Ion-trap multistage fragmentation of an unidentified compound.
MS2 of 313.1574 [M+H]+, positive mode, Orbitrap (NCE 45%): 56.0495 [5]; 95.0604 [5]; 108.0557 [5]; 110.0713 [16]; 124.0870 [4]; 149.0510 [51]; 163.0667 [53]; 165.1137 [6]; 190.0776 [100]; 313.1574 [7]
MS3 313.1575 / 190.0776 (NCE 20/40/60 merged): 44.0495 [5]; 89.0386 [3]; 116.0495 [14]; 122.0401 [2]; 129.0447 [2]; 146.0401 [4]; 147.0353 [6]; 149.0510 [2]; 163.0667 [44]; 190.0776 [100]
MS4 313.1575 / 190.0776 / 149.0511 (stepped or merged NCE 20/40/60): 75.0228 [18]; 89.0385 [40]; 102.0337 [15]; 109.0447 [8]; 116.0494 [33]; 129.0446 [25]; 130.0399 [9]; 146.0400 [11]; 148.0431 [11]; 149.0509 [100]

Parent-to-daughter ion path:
C16H18FN6+, minus C6H9N3 gives C10H9FN3+, minus C2H3N gives C8H6FN2+
Which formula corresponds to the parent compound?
C16H17FN6
Canonical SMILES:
Cn1cc(N2CCN(c3ncnc4c(F)cccc34)CC2)cn1
